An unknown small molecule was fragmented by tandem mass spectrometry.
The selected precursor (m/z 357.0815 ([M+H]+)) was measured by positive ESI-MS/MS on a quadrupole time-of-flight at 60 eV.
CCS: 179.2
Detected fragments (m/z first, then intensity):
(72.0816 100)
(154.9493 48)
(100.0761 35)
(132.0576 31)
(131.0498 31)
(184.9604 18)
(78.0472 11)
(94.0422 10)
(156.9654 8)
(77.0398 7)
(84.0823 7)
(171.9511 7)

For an [M+H]+ ion, the uncharged species has mass 357.0815 - 1.0073 = 356.0742 Da.
Allowing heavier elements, C15H21BrN2O3 fits at +1.9 ppm (RDBE 6).
Subformula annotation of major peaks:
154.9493 C6H4Br+, loss of C9H18N2O3
132.0576 C9H8O+, loss of C6H14BrN2O2
131.0498 C9H7O+, loss of C6H15BrN2O2
100.0761 C5H10NO+, loss of C10H12BrNO2
72.0816 C4H10N+, loss of C11H12BrNO3
Assign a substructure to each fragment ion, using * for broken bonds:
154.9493 *c1cccc(Br)c1
100.0761 *CCNC(=O)C(*)C
So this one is 4-[3-(3-bromophenoxy)-2-hydroxypropyl]-3-methyl-1,4-diazepan-2-one, C15H21BrN2O3, with SMILES CC1C(=O)NCCCN1CC(O)COc1cccc(Br)c1.
Closely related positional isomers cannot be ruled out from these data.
